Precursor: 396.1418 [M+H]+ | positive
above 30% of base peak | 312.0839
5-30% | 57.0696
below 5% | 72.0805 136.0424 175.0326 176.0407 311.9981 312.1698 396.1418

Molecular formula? C18H25N3O3S2
What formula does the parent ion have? C18H26N3O3S2+
Fragment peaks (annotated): 312.0839 C13H18N3O2S2+; 57.0696 C4H9+
Compound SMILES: CCC(C)C(=O)Nc1nc(-c2ccc(S(=O)(=O)N(CC)CC)cc2)cs1
Library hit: FASN-IN-1
Instrument: Orbitrap ID-X
Energy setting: NCE 30%
